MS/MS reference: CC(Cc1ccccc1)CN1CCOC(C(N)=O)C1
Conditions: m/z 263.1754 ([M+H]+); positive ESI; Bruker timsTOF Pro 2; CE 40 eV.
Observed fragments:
91.055 100 C7H7+
86.061 22 C4H8NO+
100.076 8 C5H10NO+
105.070 4 C8H9+
218.155 2 C14H20NO+
